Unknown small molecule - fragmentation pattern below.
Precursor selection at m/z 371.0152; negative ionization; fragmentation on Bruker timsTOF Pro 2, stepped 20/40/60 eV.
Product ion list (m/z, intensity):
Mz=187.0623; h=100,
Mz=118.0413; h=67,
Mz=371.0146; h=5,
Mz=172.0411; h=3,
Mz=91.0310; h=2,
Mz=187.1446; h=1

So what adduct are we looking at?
[M-H]-
Assigned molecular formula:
C16H13BrN4O2
Best-matching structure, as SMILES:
O=C(c1ccc2nc[nH]c2n1)N1CCOc2ccc(Br)cc2C1
